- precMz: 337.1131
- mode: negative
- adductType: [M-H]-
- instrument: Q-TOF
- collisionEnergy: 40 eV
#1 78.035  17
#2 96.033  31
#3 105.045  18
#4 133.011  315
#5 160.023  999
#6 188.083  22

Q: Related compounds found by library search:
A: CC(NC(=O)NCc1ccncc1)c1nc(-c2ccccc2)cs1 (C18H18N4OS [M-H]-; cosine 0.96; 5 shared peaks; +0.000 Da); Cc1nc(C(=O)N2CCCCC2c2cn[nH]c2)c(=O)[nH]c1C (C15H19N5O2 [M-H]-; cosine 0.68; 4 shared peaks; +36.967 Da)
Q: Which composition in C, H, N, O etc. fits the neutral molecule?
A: C18H18N4OS
Q: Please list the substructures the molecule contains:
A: urea; benzene ring; pyridine; thiazole
Q: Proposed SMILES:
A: CC(NC(=O)NCc1cccnc1)c1nc(-c2ccccc2)cs1
